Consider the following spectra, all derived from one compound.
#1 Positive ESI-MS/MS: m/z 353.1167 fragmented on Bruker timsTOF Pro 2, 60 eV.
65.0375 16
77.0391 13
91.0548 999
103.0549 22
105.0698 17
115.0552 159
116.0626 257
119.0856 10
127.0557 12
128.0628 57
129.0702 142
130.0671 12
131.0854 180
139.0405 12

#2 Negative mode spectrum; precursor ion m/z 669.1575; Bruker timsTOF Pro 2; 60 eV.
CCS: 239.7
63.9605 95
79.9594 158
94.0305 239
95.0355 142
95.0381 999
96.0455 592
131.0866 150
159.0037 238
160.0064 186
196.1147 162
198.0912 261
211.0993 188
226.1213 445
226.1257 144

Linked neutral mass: 335.0829 from 353.1167 as [M+NH4]+; 335.0824 from 669.1575 as [2M-H]-
What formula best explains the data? C16H17NO5S. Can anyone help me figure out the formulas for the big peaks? from the [M+NH4]+ precursor, 131.0854 C10H11+; 129.0702 C10H9+; 116.0626 C9H8+; 115.0552 C9H7+; 91.0548 C7H7+. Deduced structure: Cc1cc(S(=O)(=O)NC2(c3ccccc3C)CC2)oc1C(=O)O.
